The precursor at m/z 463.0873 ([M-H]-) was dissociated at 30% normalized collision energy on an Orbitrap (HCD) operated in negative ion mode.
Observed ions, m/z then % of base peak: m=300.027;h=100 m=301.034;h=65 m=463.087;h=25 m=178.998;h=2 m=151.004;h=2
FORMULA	C21H20O12
GROUPS	phenol, alcohol, glycoside, benzene ring
SMILES	O=c1c(OC2OC(CO)C(O)C(O)C2O)c(-c2ccc(O)c(O)c2)oc2cc(O)cc(O)c12
